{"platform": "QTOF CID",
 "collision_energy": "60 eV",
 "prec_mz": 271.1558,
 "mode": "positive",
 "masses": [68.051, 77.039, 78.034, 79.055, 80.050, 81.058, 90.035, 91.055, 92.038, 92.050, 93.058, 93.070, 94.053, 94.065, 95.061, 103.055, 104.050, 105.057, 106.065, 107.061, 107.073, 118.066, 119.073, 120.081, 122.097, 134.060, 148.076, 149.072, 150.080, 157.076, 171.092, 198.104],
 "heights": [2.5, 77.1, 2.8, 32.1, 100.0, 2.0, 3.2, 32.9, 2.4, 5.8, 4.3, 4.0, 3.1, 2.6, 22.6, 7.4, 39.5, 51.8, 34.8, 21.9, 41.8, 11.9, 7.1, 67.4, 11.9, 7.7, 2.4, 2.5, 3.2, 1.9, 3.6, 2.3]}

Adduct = [M+H]+
Formula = C15H18N4O
Groups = amide, aniline nitrogen, benzene ring, imidazole
Smiles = CN(C)c1cccc(C(=O)N2CCc3nc[nH]c3C2)c1
Name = 3-{3H,4H,5H,6H,7H-imidazo[4,5-c]pyridine-5-carbonyl}-N,N-dimethylaniline
